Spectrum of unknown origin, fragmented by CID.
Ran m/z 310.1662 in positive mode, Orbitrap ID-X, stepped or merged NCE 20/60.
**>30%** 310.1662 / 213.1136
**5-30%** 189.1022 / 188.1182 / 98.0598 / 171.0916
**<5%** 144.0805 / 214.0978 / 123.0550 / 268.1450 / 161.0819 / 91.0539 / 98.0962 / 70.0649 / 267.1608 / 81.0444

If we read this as [M+H]+, the neutral should be 310.1662 - 1.0073 = 309.1589 Da.
We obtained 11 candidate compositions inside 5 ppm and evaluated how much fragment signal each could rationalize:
C17H19N5O -0.1 ppm, 100%
C9H21ClFN9 -1.0 ppm, 49%
C9H23N7O3S +2.0 ppm, 59%
C14H20FN5O2 -3.8 ppm, 59%
Anyone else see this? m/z 188.1182 fits C11H14N3+ from C17H19N5O but nothing from C9H23N7O3S.
The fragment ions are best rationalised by C17H19N5O (delta -0.1 ppm, RDBE 11).
Major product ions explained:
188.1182 C11H14N3+, loss of C6H6N2O
171.0916 C11H11N2+, loss of C6H9N3O
Suggested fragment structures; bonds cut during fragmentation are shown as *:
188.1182 *Nc1nc(C)c2cc(C)cc(C)c2n1
171.0916 *c1nc(C)c2cc(C)cc(C)c2n1
Identified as Cc1cc(C)c2nc(Nc3nc(=O)c(C)c(C)[nH]3)nc(C)c2c1 (molecular formula C17H19N5O).
